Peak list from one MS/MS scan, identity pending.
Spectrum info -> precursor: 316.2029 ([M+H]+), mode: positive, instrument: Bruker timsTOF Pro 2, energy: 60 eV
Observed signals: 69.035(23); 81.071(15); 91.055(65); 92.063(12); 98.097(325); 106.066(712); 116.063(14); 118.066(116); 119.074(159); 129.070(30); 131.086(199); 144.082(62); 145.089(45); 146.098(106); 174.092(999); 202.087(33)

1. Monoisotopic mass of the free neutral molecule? 315.1947
2. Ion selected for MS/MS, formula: C18H26N3O2+
3. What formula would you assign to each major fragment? 174.092 C11H12NO+; 146.098 C10H12N+; 131.086 C10H11+; 119.074 C8H9N+; 118.066 C8H8N+; 106.066 C7H8N+; 98.097 C6H12N+; 91.055 C7H7+
4. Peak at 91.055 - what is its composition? C7H7+
5. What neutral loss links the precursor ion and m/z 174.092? C7H14N2O
6. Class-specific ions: 91.055 = benzyl/tropylium
7. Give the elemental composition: C18H25N3O2
8. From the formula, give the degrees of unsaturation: 8
9. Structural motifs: amide; lactam; primary amine; benzene ring; piperidine
10. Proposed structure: CC1CC(N)CCN1C(=O)Cc1ccc(N2CCCC2=O)cc1
